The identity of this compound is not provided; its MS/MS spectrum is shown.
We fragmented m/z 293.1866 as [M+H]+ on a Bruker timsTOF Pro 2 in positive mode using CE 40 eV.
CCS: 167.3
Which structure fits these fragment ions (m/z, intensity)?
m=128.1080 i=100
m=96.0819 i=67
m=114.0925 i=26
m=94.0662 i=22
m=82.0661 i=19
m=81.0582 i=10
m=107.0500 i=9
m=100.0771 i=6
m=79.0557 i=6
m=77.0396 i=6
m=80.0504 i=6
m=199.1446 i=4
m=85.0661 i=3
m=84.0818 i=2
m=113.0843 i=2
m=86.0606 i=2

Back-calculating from [M+H]+, 293.1866 - 1.0073 yields a neutral mass of 292.1793 Da.
Candidate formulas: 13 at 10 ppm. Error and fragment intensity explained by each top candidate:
C9H24N8OS -0.2 ppm, 93%
C16H24N2O3 +2.2 ppm, 97%
C10H25N6O2P +5.7 ppm, 95%
C9H21FN8O2 +7.4 ppm, 95%
Formula C16H24N2O3 matches the most product ion signal (+2.2 ppm, 6 rings plus double bonds).
Top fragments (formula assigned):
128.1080 C7H14NO+, loss of C9H11NO2
114.0925 C6H12NO+, loss of C10H13NO2
96.0819 C6H10N+, loss of C10H15NO3
94.0662 C6H8N+, loss of C10H17NO3
82.0661 C5H8N+, loss of C11H17NO3
Fragments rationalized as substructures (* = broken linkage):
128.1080 *CC1CC(OC)CN1C
114.0925 *C1CC(OC)CN1C
96.0819 *CC1CC(*)CN1C
94.0662 *CC1CC(*)CN1C
With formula C16H24N2O3, the structure that explains the spectrum is COC1CC(CN(C)C(=O)COc2ccccc2)N(C)C1.
